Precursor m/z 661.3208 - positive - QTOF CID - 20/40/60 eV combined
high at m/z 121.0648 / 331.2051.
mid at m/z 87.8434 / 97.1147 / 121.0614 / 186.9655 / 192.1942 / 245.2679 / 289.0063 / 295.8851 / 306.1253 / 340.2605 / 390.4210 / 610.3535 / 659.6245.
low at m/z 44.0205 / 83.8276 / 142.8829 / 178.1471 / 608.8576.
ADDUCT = [2M+H]+
NEUTRAL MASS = 330.1555
FORMULA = C16H21F3N2O2
FRAGMENTS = 121.0648 C8H9O+
SMILES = COc1ccccc1CNC1CCC(C(F)(F)F)N(C(C)=O)C1
